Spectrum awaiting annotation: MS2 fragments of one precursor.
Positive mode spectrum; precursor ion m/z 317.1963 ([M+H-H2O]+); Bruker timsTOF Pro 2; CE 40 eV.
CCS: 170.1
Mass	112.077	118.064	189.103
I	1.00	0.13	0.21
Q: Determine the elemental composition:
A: C17H26N4O3
Q: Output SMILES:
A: CC(C)n1cc(CNC(=O)C23CCCCC2NCC3)c(=O)[nH]c1=O
